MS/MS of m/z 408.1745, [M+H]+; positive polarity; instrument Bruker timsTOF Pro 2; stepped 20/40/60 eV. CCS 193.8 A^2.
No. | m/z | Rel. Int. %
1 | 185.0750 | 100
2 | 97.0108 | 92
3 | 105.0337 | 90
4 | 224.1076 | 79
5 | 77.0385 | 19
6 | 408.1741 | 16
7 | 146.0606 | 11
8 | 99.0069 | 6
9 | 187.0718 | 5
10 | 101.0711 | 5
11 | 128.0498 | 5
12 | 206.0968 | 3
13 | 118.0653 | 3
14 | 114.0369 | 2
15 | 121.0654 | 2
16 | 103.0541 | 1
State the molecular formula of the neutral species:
C23H25N3O2S
List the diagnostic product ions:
105.0337 = benzoyl; 77.0385 = phenyl
Structure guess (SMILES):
CC(c1cccc(NC(=O)c2ccccc2)c1)N(C)CC(=O)NCc1cccs1
Which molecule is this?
N-(3-{1-[methyl({[(thiophen-2-yl)methyl]carbamoyl}methyl)amino]ethyl}phenyl)benzamide
